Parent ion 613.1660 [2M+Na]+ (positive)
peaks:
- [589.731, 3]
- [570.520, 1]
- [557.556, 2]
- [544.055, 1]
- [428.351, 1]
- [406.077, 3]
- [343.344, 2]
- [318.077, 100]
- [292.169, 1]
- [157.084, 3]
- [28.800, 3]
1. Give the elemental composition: C14H17NO4S
2. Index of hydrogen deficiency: 7
3. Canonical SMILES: O=S(=O)(c1ccc2c(c1)CCC2)N1CCC(C(=O)O)C1
4. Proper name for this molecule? 1-(2,3-dihydro-1H-indene-5-sulfonyl)pyrrolidine-3-carboxylic acid
5. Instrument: Bruker timsTOF Pro 2
6. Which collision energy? 60 eV
7. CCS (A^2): 243.2
